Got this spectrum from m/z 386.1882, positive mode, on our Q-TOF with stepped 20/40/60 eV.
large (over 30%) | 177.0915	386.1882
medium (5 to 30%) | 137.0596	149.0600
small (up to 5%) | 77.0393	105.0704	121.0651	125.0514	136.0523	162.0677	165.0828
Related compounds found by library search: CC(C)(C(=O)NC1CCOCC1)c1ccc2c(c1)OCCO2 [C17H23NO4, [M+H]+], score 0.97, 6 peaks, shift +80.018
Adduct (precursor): [M+H]+
State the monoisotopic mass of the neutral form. 385.1802
Determine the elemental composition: C21H24FN3O3
Functional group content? amide; benzene ring; pyridine; pyrrolidine; aryl fluoride
Inferred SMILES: CC(C)(C(=O)NC1CCN(c2ncccc2F)C1)c1ccc2c(c1)OCCO2
